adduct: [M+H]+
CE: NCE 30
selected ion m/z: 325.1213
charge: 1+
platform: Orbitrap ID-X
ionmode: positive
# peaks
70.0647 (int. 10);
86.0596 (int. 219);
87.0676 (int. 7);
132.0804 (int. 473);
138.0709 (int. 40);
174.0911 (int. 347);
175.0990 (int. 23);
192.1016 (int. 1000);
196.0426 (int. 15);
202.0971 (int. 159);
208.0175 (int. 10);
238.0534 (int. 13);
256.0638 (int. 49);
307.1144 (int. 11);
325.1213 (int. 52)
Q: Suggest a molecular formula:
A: C15H20N2O4S
Q: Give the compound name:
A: 1-[5-METHYL-6-(MORPHOLINE-4-SULFONYL)-2,3-DIHYDRO-1H-INDOL-1-YL]ETHAN-1-ONE
Q: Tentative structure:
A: CC(=O)N1CCc2cc(C)c(S(=O)(=O)N3CCOCC3)cc21
